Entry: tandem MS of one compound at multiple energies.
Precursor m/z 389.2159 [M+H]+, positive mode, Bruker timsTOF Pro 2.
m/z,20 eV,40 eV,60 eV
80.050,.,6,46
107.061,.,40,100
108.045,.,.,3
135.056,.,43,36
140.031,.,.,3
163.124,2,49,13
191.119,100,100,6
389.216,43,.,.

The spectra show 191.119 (C11H15N2O+) as the strongest signal at low energy, with 107.061 (C6H7N2+) taking its place at high energy.
1. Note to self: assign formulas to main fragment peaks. 191.119 C11H15N2O+; 163.124 C10H15N2+; 135.056 C7H7N2O+; 107.061 C6H7N2+; 80.050 C5H6N+
2. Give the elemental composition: C21H26F2N4O
3. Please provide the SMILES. C(=O)(NC1CCN(c2ccc(F)cc2F)C1)c1cnn(CC(C)C)c1C1CC1
4. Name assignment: 5-cyclopropyl-N-[1-(2,4-difluorophenyl)pyrrolidin-3-yl]-1-(2-methylpropyl)-1H-pyrazole-4-carboxamide
